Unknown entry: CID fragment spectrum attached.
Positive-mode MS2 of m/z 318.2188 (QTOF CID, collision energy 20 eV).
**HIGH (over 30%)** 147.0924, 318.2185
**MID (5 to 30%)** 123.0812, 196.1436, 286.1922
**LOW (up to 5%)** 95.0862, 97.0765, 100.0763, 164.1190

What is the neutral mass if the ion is [M+H]+? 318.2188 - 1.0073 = 317.2115 Da.
For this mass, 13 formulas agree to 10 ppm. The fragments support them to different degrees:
C16H32NO3P -1.4 ppm, 91%
C17H32ClNO2 -2.0 ppm, 78%
C18H27N3O2 +3.8 ppm, 100%
For C18H27N3O2, m/z 97.0765 corresponds to C5H9N2+; C16H32NO3P offers no such fragment.
Fragment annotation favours C18H27N3O2, with a +3.8 ppm error and RDBE of 7.
Explained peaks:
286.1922 C17H24N3O+, loss of methanol (CH4O)
196.1436 C10H18N3O+, loss of C8H10O
147.0924 C9H11N2+, loss of C9H17NO2
123.0812 C8H11O+, loss of C10H17N3O
95.0862 C7H11+, loss of C11H17N3O2
Which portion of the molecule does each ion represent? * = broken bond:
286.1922 *C1CC(c2nc(C)c(C)[nH]2)N(C(=O)C(C)=C2CCCC2)C1
196.1436 *N1CC(OC)CC1c1nc(C)c(C)[nH]1
123.0812 *C(=O)C(C)=C1CCCC1
95.0862 *C(C)=C1CCCC1
Annotation: COC1CC(c2nc(C)c(C)[nH]2)N(C(=O)C(C)=C2CCCC2)C1, C18H27N3O2
